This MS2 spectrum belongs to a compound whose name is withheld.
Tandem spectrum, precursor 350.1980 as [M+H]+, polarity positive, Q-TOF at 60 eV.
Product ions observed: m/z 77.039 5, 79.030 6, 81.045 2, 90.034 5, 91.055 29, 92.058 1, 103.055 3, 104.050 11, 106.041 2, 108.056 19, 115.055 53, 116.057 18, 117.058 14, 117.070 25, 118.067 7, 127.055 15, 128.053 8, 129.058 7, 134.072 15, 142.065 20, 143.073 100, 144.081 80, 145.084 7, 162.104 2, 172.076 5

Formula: C20H23N5O
Smiles: O=C(NC1CCN(c2ncccn2)CC1)c1cccc(N2CC=CC2)c1
